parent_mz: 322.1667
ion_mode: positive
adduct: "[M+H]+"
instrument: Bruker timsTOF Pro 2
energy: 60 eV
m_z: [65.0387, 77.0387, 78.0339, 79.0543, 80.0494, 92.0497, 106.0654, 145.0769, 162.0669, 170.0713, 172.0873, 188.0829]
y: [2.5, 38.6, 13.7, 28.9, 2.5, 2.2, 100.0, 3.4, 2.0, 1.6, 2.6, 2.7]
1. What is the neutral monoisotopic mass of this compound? 321.1590
2. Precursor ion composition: C18H20N5O+
3. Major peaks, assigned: 106.0654 C7H8N+, 78.0339 C5H4N+, 77.0387 C6H5+
4. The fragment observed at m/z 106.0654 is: C7H8N+
5. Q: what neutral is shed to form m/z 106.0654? C11H12N4O
6. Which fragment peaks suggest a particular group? 77.0387 = phenyl
7. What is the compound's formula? C18H19N5O
8. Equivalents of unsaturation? 12
9. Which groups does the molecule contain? amide, aniline nitrogen, benzene ring, pyridine, pyrazole
10. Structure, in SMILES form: n1cc(C)cn1-c1ccc(C(N)=O)cc1NCc1cccnc1C
